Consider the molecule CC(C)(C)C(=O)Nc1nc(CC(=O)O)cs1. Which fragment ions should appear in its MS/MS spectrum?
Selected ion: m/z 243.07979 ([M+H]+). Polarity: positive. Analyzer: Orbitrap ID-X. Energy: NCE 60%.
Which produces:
# Ion m/z, relative abundance
41.03843, 6
57.06961, 100
70.99467, 2
113.01644, 17
